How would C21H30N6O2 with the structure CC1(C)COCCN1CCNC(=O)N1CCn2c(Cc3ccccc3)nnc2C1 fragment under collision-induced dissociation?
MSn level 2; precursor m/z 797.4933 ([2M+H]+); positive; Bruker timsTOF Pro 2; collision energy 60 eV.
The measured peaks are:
high (> 30 %) at m/z 284.150 [C15H18N5O+]; 399.250 [C21H31N6O2+].
mid (5–30 %) at m/z 185.129 [C9H17N2O2+]; 215.130 [C12H15N4+]; 327.192 [C17H23N6O+].
CCS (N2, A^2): 276.4
